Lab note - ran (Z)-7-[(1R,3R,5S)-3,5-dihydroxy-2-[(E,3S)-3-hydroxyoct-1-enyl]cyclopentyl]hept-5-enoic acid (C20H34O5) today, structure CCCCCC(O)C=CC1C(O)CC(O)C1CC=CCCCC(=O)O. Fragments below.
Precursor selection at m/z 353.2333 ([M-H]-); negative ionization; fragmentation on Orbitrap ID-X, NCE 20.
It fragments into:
strong (>30%): 353.232 [C20H33O5-]
medium (5-30%): 309.206 [C18H29O4-] 335.222 [C20H31O4-]
weak (<5%): 291.195 [C18H27O3-] 317.211 [C20H29O3-]
